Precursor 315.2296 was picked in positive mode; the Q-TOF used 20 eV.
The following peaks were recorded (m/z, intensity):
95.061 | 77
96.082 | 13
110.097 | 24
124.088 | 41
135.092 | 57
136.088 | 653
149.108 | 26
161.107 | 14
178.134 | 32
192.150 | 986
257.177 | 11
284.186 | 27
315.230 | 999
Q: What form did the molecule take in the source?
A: [M+H]+
Q: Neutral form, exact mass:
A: 314.2219
Q: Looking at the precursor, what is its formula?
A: C17H27N6+
Q: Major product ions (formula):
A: 192.150 C11H18N3+; 178.134 C10H16N3+; 136.088 C7H10N3+; 135.092 C8H11N2+; 124.088 C6H10N3+; 95.061 C5H7N2+
Q: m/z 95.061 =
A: C5H7N2+
Q: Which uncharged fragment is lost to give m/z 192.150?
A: C6H9N3
Q: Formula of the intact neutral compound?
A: C17H26N6
Q: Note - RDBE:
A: 8
Q: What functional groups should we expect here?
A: tertiary amine, aniline nitrogen, piperidine, pyrazole, pyrimidine
Q: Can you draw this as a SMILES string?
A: Cc1cc(N(C)CC2CCCN(C)C2c2cnn(C)c2)ncn1
